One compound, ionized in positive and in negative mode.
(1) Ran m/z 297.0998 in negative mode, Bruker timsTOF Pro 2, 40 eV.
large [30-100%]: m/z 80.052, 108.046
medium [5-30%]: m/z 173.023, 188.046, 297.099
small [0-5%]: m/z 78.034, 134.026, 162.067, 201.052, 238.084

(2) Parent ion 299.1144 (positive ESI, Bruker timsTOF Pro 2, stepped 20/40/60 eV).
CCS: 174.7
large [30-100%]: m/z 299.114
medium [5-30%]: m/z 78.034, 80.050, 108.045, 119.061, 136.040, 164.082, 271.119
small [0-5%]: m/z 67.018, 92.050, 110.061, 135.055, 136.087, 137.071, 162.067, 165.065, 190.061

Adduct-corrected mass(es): 298.1071 from 297.0998 as [M-H]-; 298.1071 from 299.1144 as [M+H]+.
formula	C15H14N4O3
fragments	from the [M+H]+ precursor, 271.119 C14H15N4O2+, 136.040 C7H6NO2+, 108.045 C6H6NO+, 80.050 C5H6N+, 78.034 C5H4N+
smiles	Cn1nc(-c2ccco2)cc1NC(=O)c1ccn(C)c(=O)c1
